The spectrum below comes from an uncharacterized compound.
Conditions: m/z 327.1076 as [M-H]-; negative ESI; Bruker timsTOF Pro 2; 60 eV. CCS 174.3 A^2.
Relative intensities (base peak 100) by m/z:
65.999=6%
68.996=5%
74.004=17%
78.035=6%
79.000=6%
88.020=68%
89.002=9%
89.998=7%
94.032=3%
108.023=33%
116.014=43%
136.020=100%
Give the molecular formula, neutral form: C14H15F3N4O2. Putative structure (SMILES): FC(F)(F)COc1cccc(C(=O)Nc2ccnn2CCC)n1. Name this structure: N-(1-propyl-1H-pyrazol-5-yl)-6-(2,2,2-trifluoroethoxy)pyridine-2-carboxamide.
